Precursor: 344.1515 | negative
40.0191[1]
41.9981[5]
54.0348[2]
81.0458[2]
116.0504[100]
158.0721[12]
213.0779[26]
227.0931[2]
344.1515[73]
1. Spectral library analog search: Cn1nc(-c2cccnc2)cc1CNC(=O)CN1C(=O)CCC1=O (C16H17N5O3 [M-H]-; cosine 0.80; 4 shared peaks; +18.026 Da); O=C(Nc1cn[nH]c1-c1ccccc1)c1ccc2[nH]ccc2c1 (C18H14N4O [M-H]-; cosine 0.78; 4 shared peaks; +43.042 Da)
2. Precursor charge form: [M-H]-
3. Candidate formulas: C20H19N5O (-0.5 ppm), C11H25ClFN5O4 (+2.5 ppm), C13H25F2NO7 (-3.3 ppm); 24 CHNOPSFCl formulas within 5 ppm
4. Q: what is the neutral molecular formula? C20H19N5O
5. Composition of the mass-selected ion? C20H18N5O-
6. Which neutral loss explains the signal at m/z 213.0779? C9H9N
7. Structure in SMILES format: Cn1nccc1-c1ccc(CNC(=O)Cn2ccc3ccccc32)cn1
8. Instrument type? Orbitrap ID-X, MSn scans merged into one pseudo-MS2
9. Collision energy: NCE 20/30/40/60 merged
